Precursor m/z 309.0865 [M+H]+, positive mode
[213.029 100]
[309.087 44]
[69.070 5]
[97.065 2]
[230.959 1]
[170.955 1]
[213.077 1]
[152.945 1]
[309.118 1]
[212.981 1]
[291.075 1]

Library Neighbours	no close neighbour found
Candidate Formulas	C9H16N4O6S (+0.5 ppm), C15H14F2N2OS (-0.9 ppm), C9H13F5N2O4 (-1.1 ppm), C11H21N2O2PS2 (+3.3 ppm), C7H14Cl2N10 (+4.0 ppm); 32 CHNOPSFCl formulas within 5 ppm
Formula	C15H14F2N2OS
Rdbe	9
Groups	amide; benzene ring; thiazole; aryl fluoride
Smiles	O=C(Nc1nc(-c2ccc(F)cc2F)cs1)C1CCCC1
Name	N-[4-(2,4-difluorophenyl)-1,3-thiazol-2-yl]cyclopentanecarboxamide
Instrument	Orbitrap ID-X
Collision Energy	NCE 20%
